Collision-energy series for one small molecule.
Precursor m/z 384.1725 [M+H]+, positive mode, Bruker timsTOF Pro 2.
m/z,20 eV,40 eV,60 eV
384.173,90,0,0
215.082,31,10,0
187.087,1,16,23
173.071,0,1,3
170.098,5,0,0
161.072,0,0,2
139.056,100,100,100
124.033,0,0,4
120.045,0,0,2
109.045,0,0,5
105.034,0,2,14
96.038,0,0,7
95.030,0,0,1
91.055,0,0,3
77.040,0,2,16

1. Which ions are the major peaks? 139.056 C8H8FO+
2. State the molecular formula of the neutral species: C21H22FN3O3
3. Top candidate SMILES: c1cccc2c(=O)[nH]c(CCCC(=O)N(C)Cc3ccc(OC)c(F)c3)nc12
